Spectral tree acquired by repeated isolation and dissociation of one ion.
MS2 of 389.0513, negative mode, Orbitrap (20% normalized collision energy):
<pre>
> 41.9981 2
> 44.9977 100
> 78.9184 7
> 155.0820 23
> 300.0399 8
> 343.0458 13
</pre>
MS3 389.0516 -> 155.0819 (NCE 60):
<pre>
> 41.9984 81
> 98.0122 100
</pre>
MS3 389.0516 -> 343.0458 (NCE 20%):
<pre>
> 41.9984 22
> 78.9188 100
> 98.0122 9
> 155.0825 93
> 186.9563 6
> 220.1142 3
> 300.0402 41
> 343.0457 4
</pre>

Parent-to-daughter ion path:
C15H19BrFN2O4- -(C8H8BrFO2)-> C7H11N2O2-
C15H19BrFN2O4- -(CH2O2)-> C14H17BrFN2O2-
Adduct: [M+HCOO]-
Formula: C14H18BrFN2O2
Smiles: Cc1c(Br)cc(F)cc1C(=O)N(CC(N)=O)CC(C)C
